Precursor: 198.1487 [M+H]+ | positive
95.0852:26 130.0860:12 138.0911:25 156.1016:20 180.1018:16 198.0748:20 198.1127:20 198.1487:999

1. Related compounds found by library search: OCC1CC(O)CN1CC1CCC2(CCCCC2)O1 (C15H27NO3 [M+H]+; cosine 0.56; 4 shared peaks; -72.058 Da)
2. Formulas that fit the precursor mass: C11H19NO2 (-0.8 ppm)
3. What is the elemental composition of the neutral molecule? C11H19NO2
4. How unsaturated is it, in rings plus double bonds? 3
5. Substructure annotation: carboxylic acid, tertiary amine, piperidine, pyrrolidine
6. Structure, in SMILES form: CC(C)N1C2CCC1CC(C(=O)O)C2
7. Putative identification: 8-(propan-2-yl)-8-azabicyclo[3.2.1]octane-3-carboxylic acid
8. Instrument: Orbitrap ID-X
9. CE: NCE 20
